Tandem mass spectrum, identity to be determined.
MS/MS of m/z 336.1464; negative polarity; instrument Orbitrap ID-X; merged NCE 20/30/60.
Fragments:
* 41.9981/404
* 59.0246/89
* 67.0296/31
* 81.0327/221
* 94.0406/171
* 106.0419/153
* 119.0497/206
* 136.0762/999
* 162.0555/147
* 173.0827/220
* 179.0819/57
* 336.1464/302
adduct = [M-H]-
formula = C18H19N5O2
smiles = O=C(NCCc1ccc(O)cc1)Nc1ccn(Cc2ccccn2)n1
